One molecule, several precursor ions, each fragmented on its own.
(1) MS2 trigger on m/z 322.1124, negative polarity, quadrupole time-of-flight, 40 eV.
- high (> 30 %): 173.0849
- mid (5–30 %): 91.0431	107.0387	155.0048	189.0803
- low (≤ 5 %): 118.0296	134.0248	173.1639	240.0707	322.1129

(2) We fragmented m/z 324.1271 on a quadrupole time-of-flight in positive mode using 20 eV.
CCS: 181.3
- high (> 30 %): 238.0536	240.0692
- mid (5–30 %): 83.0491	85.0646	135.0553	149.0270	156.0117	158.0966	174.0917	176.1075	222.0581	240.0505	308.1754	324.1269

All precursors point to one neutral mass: 323.1197 from 322.1124 as [M-H]-, 323.1198 from 324.1271 as [M+H]+.
FORMULA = C16H21NO4S
FRAGMENTS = from the [M+H]+ precursor, 240.0692 C11H14NO3S+; 238.0536 C11H12NO3S+; 176.1075 C11H14NO+; 156.0117 C6H6NO2S+; 149.0270 C5H9O3S+
SMILES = CC1CC1C(=O)Nc1ccc(S(=O)(=O)CC2CCCO2)cc1
